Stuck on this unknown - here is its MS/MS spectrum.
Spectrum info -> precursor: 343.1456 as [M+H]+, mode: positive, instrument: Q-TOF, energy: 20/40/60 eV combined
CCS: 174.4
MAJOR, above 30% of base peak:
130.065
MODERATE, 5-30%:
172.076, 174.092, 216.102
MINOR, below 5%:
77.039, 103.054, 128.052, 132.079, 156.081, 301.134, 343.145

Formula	C19H19FN2O3
Smiles	CC(=O)N1CC(CCC(=O)Nc2cc(F)ccc2O)c2ccccc21
